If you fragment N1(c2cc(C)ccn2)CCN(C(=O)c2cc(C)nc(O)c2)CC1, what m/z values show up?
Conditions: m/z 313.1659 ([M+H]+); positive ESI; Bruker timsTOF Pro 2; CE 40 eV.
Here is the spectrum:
80.050 64 C5H6N+
92.050 55 C6H6N+
108.045 999 C6H6NO+
109.077 103 C6H9N2+
133.077 72 C8H9N2+
135.092 539 C8H11N2+
136.040 961 C7H6NO2+
176.118 99 C10H14N3+
178.134 45 C10H16N3+
179.082 331 C9H11N2O2+
295.156 45 C17H19N4O+
313.166 61 C17H21N4O2+
